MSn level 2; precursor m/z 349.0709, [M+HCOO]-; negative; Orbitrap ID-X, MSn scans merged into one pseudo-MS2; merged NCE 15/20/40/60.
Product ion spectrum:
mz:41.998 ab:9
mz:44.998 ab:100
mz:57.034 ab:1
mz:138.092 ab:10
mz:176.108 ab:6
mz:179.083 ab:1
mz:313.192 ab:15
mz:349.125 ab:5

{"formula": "C14H13ClN4O2", "smiles": "COc1ccc(-c2ccc(CNn3cnnc3)o2)cc1Cl"}
